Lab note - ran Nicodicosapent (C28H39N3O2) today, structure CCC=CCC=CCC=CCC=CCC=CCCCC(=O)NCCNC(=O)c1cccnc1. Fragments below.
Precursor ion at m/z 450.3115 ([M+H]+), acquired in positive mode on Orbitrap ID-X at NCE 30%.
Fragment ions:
BIG PEAKS (>30%): 166.098 [C8H12N3O+]	149.071 [C8H9N2O+] | SMALL PEAKS (<5%): 148.087 [C8H10N3+]	131.085 [C10H11+]	119.085 [C9H11+]	93.070 [C7H9+]	81.070 [C6H9+]	67.054 [C5H7+]
